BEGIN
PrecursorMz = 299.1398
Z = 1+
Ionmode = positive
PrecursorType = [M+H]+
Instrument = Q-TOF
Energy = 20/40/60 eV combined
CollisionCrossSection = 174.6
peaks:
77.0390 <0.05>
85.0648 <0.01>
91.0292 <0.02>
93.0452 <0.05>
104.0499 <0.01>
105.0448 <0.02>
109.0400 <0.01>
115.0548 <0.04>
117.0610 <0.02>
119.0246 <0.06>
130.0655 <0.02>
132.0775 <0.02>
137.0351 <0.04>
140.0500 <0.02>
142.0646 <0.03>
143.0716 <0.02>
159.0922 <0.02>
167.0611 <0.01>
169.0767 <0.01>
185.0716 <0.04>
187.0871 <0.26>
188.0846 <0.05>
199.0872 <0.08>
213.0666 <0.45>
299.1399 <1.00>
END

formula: C17H18N2O3
groups: amide, benzene ring, pyridine
smiles: O=C(Nc1ccc(Oc2ccccc2)nc1)C1CCCOC1
